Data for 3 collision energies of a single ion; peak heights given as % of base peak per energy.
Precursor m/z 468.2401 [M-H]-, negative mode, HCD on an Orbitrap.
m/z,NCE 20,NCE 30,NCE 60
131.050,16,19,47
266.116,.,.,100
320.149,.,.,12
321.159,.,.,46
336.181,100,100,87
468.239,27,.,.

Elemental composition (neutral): C28H31N5O2. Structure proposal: CC1(C)C(=O)N(C2CCc3c(O)cccc32)c2nc(Nc3cccc(CN4CCCC4)c3)ncc21.
